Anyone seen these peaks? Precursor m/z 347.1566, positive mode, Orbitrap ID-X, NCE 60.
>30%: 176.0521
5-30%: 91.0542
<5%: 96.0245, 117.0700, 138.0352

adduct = [M+H]+
formula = C19H20F2N2O2
smiles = O=C(c1cc(OCC(F)F)ccn1)N1CCC(Cc2ccccc2)C1
